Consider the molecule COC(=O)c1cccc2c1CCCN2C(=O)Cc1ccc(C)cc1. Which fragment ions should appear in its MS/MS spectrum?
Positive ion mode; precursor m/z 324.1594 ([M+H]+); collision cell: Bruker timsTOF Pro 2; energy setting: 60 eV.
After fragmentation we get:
<productMz>77.0391 79.0546 103.0551 105.0709 117.0583 120.0819 132.0819 164.0715</productMz>
<y>26.8 22.9 15.5 100.0 11.7 14.0 56.4 18.7</y>
<label>"C6H5+" "C6H7+" "C8H7+" "C8H9+" "C8H7N+" "C8H10N+" "C9H10N+" "C9H10NO2+"</label>
